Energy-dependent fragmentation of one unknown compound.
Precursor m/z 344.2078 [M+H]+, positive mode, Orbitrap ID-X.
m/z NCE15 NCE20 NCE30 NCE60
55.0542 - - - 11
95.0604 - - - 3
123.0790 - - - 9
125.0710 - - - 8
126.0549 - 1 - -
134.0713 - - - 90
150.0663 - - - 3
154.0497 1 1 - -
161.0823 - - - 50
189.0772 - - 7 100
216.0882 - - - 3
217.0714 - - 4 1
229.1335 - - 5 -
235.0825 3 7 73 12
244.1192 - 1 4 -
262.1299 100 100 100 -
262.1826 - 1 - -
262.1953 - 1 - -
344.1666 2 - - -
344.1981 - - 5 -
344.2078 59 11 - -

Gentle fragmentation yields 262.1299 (C12H16N5O2+) as the main ion, while stronger fragmentation makes 189.0772 (C9H9N4O+) the main ion.
MS2 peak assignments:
262.1299 C12H16N5O2+, 189.0772 C9H9N4O+, 161.0823 C8H9N4+, 134.0713 C7H8N3+, 55.0542 C4H7+
Suggest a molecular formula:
C18H25N5O2
SMILES:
C1CCCCC1N(CC)C(=O)c1cc(=O)n(-c2nc(C)cc(C)n2)[nH]1
